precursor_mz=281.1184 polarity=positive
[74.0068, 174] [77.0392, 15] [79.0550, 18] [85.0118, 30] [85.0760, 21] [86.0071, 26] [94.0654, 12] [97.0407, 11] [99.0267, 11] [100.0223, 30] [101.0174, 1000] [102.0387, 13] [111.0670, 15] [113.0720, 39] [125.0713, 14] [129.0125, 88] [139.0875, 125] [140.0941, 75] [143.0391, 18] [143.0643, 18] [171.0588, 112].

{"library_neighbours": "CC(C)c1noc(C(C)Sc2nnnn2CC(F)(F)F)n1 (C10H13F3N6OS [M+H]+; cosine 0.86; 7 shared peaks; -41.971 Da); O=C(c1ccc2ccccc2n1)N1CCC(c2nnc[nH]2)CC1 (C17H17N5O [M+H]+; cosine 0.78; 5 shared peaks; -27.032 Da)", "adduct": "[M+H]+", "candidate_formulas": "C11H16N6OS (+1.8 ppm), C13H16F4O2 (+8.9 ppm), C13H25ClS2 (+8.9 ppm), C11H13FN6O2 (+9.7 ppm); 27 CHNOPSFCl formulas within 10 ppm", "formula": "C11H16N6OS", "smiles": "C=CCn1nnnc1SC(C)c1nc(C(C)C)no1", "instrument": "Bruker timsTOF Pro 2", "collision_energy": "40 eV", "ccs": "160.9"}
